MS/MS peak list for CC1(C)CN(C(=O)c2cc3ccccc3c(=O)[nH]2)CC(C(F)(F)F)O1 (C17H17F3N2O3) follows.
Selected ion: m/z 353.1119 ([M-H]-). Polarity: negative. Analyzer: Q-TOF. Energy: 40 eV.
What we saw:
68.995 = 8 [CF3-],
143.038 = 30 [C9H5NO-],
144.046 = 100 [C9H6NO-],
188.034 = 4,
198.043 = 52 [C11H6N2O2-],
198.092 = 11,
200.060 = 4 [C11H8N2O2-],
211.052 = 4 [C12H7N2O2-],
222.036 = 5,
227.117 = 3 [C14H15N2O-],
228.053 = 4,
228.103 = 4 [C14H14NO2-],
230.025 = 5,
240.090 = 8 [C14H12N2O2-],
241.098 = 12 [C14H13N2O2-],
255.113 = 41 [C15H15N2O2-],
265.098 = 4 [C16H13N2O2-],
283.108 = 3 [C16H15N2O3-]
Ion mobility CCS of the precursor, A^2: 178.5
